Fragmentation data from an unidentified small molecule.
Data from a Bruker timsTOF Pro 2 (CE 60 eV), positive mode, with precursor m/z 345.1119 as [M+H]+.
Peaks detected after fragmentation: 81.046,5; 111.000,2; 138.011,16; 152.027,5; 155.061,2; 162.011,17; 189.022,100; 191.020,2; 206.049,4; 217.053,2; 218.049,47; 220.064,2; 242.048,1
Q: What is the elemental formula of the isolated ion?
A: C17H18ClN4O2+
Q: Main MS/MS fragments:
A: 218.049 C11H9ClN3+; 189.022 C10H6ClN2+; 81.046 C4H5N2+
Q: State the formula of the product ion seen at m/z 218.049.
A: C11H9ClN3+
Q: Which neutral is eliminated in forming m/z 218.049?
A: C6H9NO2
Q: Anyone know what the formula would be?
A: C17H17ClN4O2
Q: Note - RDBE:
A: 11
Q: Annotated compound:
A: 2-[2-(3-chlorophenyl)pyrimidin-4-yl]-8-hydroxy-2,6-diazaspiro[3.5]nonan-5-one
Q: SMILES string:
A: O=C1NCC(O)CC12CN(c1ccnc(-c3cccc(Cl)c3)n1)C2
